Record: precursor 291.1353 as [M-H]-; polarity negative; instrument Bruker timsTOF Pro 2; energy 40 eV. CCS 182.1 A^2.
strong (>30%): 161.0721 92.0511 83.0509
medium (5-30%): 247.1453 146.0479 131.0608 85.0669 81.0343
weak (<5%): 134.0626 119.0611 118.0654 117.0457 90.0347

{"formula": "C15H20N2O4", "smiles": "Cc1nc(C(=O)NCCOC2CCCC2)ccc1C(=O)O"}
